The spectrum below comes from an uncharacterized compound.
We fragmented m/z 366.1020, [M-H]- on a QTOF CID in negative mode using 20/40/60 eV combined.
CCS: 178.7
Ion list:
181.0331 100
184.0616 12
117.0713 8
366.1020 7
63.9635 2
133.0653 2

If [M-H]- is correct, the neutral compound is 366.1020 + 1.0073 = 367.1093 Da.
Accurate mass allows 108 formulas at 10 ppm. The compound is C17H21NO6S (+0.9 ppm, 8 rings plus double bonds).
Fragment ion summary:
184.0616 C8H10NO4-, loss of C9H10O2S
181.0331 C9H9O2S-, loss of C8H11NO4
117.0713 C9H9-, loss of C8H11NO6S
Taken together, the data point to O=C(O)C1CN(C(=O)CCS(=O)(=O)c2ccc3c(c2)CCC3)CCO1 (C17H21NO6S).
